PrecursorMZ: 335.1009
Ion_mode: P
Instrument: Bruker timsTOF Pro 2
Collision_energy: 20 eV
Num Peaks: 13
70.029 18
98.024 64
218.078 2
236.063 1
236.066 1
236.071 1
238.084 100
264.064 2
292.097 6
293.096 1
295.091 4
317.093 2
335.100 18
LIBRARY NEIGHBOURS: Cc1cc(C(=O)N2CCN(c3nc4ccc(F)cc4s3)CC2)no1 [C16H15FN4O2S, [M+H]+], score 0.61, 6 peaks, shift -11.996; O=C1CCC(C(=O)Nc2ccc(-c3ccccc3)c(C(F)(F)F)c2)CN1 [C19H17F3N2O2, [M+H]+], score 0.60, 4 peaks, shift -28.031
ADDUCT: [M+H-NH3]+
FORMULA: C17H16F3N3O2
FRAGMENTS: 295.091 C17H12FN2O2+, 238.084 C13H11F3N+, 98.024 C4H4NO2+, 70.029 C3H4NO+
SMILES: NC(=O)NCCC(=O)Nc1ccc(-c2ccccc2)c(C(F)(F)F)c1
